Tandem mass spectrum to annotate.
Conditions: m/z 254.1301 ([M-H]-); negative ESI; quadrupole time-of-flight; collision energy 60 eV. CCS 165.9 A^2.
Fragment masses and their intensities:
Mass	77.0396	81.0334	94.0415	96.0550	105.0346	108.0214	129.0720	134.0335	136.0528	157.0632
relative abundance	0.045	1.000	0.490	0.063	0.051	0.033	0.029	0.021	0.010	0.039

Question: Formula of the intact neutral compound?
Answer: C15H17N3O
Question: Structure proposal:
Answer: Cn1nccc1NC(=O)CC1CC1c1ccccc1
